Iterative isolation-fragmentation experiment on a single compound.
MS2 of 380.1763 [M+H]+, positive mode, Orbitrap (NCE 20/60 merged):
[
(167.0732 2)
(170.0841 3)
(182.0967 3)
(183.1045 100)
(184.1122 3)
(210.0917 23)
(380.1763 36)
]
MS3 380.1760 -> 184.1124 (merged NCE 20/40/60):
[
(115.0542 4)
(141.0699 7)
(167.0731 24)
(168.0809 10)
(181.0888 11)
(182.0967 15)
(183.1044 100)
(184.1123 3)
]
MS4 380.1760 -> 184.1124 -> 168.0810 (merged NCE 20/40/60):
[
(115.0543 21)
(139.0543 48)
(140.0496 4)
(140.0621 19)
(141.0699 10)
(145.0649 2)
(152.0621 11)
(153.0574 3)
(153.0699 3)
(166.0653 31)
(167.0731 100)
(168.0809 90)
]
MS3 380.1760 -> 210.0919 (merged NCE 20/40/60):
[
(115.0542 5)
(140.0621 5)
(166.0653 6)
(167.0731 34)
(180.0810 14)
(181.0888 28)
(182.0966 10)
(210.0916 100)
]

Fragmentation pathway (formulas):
C25H22N3O+ -(C12H8N2O)-> C13H14N+ -(CH4)-> C12H10N+
C25H22N3O+ -(C11H10N2)-> C14H12NO+
1. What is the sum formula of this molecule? C25H21N3O
2. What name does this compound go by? Wnt-C59
3. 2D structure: Cc1cc(-c2ccc(CC(=O)Nc3ccc(-c4cccnc4)cc3)cc2)ccn1
